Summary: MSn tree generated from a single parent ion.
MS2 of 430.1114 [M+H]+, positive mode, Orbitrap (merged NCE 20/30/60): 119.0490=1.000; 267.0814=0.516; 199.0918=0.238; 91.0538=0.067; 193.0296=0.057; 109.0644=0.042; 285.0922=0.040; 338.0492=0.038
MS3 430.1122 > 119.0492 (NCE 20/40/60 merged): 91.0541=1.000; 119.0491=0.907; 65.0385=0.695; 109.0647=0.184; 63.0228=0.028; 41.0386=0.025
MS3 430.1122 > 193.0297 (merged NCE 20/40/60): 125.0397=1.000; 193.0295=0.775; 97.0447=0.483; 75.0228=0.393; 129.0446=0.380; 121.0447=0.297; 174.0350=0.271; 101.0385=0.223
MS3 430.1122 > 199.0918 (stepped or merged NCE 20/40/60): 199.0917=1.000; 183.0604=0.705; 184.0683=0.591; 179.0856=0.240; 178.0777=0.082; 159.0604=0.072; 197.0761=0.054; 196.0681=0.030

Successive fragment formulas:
C22H21FNO5S+ -(C14H14FNO4S)-> C8H7O+
C22H21FNO5S+ -(C8H9NO5S)-> C14H12F+
Q: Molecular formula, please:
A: C22H20FNO5S
Q: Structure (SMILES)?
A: Cc1ccc(C(O)=C2C(=O)C(=O)N(C3CCS(=O)(=O)C3)C2c2ccccc2F)cc1
